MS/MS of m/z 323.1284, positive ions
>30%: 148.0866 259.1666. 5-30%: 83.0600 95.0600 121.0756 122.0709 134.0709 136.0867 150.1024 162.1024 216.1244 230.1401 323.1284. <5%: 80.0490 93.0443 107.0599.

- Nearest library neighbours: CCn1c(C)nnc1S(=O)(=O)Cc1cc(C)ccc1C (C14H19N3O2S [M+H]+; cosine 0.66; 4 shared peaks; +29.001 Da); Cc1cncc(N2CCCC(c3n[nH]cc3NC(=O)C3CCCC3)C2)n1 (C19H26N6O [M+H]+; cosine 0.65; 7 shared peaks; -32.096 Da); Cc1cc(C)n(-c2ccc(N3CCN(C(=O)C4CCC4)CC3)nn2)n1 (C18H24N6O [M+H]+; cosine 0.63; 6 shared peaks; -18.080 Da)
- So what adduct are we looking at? [M+H]+
- Best-fit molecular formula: C13H18N6O2S
- Proposed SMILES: C1C(N(C)S(=O)(=O)c2nccn2C)CN1c1ccc(C)nn1
- Which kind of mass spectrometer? Orbitrap ID-X
- Collision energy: NCE 15/20/60 merged
